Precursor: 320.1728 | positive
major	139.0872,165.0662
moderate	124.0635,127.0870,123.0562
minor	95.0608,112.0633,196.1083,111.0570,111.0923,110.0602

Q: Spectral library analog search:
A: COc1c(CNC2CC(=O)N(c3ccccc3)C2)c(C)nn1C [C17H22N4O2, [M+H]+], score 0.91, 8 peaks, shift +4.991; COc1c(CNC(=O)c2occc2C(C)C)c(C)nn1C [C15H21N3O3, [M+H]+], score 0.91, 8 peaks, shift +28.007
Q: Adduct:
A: [M+H]+
Q: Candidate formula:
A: C15H21N5O3
Q: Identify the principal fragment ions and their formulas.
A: 165.0662 C8H9N2O2+, 139.0872 C7H11N2O+, 127.0870 C6H11N2O+, 123.0562 C6H7N2O+, 95.0608 C5H7N2+
Q: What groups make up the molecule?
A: amide; methoxy; pyrazole
Q: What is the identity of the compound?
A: N-[(5-methoxy-1,3-dimethyl-1H-pyrazol-4-yl)methyl]-3-methyl-5H,6H,7H-pyrazolo[3,2-b][1,3]oxazine-2-carboxamide
Q: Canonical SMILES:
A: COc1c(CNC(=O)c2nn3c(c2C)OCCC3)c(C)nn1C
Q: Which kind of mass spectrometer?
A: Bruker timsTOF Pro 2
Q: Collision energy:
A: 40 eV
